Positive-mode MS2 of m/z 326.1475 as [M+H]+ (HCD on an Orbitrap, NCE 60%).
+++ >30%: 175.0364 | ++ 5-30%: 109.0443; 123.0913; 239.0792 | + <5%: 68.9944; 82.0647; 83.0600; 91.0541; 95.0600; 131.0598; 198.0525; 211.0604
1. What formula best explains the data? C16H18F3N3O
2. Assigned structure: Cc1nccn1CC1CN(Cc2ccc(OC(F)(F)F)cc2)C1
